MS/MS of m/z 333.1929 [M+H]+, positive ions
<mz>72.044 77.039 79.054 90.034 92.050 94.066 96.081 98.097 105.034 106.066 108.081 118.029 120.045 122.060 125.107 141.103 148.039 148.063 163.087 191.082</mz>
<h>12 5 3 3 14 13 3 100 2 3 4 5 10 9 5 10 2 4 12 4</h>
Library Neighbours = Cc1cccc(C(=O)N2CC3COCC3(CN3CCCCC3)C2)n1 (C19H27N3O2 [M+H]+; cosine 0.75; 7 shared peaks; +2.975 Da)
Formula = C17H24N4O3
Fragments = 163.087 C9H11N2O+, 98.097 C6H12N+, 94.066 C6H8N+, 92.050 C6H6N+, 72.044 C3H6NO+
Smiles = Cc1nc(C(=O)N(C)C)ccc1C(=O)N1CCC(C)CC1C(N)=O
Instrument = Bruker timsTOF Pro 2
Collision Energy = 60 eV
Ccs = 183.7
